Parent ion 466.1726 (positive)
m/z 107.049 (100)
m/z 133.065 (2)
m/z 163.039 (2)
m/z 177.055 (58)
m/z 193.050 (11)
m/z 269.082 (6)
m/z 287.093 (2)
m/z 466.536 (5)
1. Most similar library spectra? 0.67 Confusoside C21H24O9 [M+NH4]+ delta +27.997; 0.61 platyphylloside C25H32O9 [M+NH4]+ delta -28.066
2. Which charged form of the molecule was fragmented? [M+NH4]+
3. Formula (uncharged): C22H24O10
4. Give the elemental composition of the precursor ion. C22H28NO10+
5. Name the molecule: populoside
6. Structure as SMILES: O=C(C=Cc1ccc(O)c(O)c1)OCc1ccccc1OC1OC(CO)C(O)C(O)C1O
7. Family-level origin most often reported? Salicaceae
8. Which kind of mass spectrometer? Orbitrap ID-X
9. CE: NCE 20%
